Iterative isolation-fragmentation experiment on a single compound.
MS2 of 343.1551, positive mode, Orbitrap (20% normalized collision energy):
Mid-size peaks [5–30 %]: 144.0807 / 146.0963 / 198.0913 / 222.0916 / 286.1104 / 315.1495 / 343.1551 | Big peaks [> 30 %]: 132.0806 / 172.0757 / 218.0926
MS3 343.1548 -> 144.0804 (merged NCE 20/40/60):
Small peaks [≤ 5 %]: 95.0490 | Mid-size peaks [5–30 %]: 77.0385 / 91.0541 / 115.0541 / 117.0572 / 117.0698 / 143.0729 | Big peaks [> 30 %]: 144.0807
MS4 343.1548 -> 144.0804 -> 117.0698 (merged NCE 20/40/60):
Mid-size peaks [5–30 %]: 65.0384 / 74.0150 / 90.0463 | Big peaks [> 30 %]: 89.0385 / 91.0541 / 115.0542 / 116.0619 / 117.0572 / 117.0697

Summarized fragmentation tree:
C21H19N4O+ -(C11H9N3O)-> C10H10N+ -(CHN)-> C9H9+
- Selected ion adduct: [M+H]+
- what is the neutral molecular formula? C21H18N4O
- What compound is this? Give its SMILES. CCc1c(C(=O)Nc2ccc3ccccc3c2)nnn1-c1ccccc1
